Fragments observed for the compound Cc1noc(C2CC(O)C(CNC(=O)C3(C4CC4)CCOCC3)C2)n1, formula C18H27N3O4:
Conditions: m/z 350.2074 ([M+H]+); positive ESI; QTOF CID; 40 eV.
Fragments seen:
67.054 0.14 (C5H7+)
77.039 0.11 (C6H5+)
79.055 0.69 (C6H7+)
81.070 1.00 (C6H9+)
83.049 0.20 (C5H7O+)
91.055 0.10 (C7H7+)
93.071 0.07 (C7H9+)
95.086 0.79 (C7H11+)
97.102 0.04 (C7H13+)
107.050 0.26 (C7H7O+)
107.086 0.26 (C8H11+)
109.102 0.04 (C8H13+)
122.060 0.04 (C7H8NO+)
125.097 0.26 (C8H13O+)
151.088 0.09 (C8H11N2O+)
163.087 0.58 (C9H11N2O+)
180.114 0.05 (C9H14N3O+)
224.102 0.05 (C10H14N3O3+)
302.183 0.04
320.195 0.08 (C17H26N3O3+)
CCS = 187.3
